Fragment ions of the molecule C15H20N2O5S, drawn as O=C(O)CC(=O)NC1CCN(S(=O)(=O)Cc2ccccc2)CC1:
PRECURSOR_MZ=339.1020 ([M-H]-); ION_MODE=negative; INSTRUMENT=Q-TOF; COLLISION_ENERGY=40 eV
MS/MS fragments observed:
mz,intensity,formula
141.103,100,C7H13N2O-
154.009,16,C7H6O2S-
155.017,12,C7H7O2S-
112.076,11,C6H10NO-
63.963,8,O2S-
121.029,7,C7H5O2-
139.087,7,C7H11N2O-
253.101,6,C12H17N2O2S-
153.002,3,C7H5O2S-
77.040,3,C6H5-
CCS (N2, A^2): 173.7
